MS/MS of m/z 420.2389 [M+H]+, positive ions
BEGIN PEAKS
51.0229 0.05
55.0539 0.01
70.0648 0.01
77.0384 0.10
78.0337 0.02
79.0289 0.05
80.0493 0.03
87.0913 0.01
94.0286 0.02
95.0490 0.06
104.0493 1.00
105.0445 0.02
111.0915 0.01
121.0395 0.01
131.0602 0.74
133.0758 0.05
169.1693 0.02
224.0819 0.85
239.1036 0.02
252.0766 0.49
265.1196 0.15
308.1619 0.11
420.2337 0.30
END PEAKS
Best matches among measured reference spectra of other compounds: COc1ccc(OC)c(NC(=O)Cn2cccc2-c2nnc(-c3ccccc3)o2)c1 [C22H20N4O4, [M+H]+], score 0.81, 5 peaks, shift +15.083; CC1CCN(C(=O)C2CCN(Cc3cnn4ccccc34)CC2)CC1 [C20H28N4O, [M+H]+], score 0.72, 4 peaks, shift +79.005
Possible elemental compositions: C24H29N5O2 (-1.2 ppm), C21H35F2NO3S (+2.5 ppm), C13H31F2N7O6 (+2.9 ppm); 35 CHNOPSFCl formulas within 5 ppm
Formula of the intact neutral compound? C24H29N5O2
What's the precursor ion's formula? C24H30N5O2+
Assign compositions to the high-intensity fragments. 252.0766 C14H10N3O2+, 224.0819 C13H10N3O+, 133.0758 C8H9N2+, 131.0602 C8H7N2+, 95.0490 C6H7O+, 77.0384 C6H5+, 51.0229 C4H3+
Which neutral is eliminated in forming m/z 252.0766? C10H20N2
Any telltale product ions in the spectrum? 77.0384 = phenyl
Name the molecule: 1-(4-CYCLOHEXYLPIPERAZIN-1-YL)-2-[2-(5-PHENYL-1,3,4-OXADIAZOL-2-YL)-1H-PYRROL-1-YL]ETHAN-1-ONE
Propose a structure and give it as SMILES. O=C(Cn1cccc1-c1nnc(-c2ccccc2)o1)N1CCN(C2CCCCC2)CC1
Which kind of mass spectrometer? Orbitrap ID-X, MSn scans merged into one pseudo-MS2
Which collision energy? stepped or merged NCE 20/30/40/60
